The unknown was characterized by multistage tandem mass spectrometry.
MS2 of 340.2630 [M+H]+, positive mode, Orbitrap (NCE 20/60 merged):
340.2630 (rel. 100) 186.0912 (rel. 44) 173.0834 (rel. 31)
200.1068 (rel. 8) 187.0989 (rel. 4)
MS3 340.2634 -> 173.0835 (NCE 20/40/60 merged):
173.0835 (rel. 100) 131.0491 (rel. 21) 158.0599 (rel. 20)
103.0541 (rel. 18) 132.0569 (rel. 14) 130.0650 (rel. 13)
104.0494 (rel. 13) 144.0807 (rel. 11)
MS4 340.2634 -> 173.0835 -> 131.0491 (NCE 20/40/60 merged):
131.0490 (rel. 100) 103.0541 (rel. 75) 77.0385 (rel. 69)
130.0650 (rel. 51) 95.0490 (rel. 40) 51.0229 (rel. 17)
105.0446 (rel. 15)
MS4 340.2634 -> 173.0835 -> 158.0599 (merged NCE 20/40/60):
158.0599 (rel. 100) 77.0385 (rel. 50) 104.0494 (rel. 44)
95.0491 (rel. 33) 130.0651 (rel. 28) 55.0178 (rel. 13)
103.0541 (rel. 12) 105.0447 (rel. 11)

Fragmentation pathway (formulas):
C23H34NO+ -(C12H23)-> C11H11NO+ -(C2H4N)-> C9H7O+
C23H34NO+ -(C12H23)-> C11H11NO+ -(CH3)-> C10H8NO+
Which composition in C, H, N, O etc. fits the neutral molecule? C23H33NO
Can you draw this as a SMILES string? CCCCC=CCCCCCCCc1cc(=O)c2ccccc2n1C
What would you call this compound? Evocarpine
